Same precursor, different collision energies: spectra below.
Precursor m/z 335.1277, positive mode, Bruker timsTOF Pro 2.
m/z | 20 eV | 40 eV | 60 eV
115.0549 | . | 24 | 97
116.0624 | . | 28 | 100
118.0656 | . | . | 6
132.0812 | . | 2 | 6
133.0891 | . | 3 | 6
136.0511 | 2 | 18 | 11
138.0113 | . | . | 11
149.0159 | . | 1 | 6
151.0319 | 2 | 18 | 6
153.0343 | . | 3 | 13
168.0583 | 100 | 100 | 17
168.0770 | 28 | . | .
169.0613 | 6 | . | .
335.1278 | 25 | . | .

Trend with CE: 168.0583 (C9H11ClN+) dominant early, 116.0624 (C9H8+) dominant late.
Precursor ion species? [M+H]+. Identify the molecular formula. C16H19ClN4O2. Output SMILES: COCCn1ccc(NC(=O)NC2(c3cccc(Cl)c3)CC2)n1. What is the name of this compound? 3-[1-(3-chlorophenyl)cyclopropyl]-1-[1-(2-methoxyethyl)-1H-pyrazol-3-yl]urea.
